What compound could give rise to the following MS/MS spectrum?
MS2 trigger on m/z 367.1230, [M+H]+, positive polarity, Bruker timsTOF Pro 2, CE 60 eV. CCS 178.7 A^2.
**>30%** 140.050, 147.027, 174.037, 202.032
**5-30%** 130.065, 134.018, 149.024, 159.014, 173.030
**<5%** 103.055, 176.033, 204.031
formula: C19H18N4O2S
smiles: c1cc(NC(=O)c2ccc(-c3cccs3)nc2C)ccc1CNC(N)=O
name: N-{4-[(carbamoylamino)methyl]phenyl}-2-methyl-6-(thiophen-2-yl)pyridine-3-carboxamide
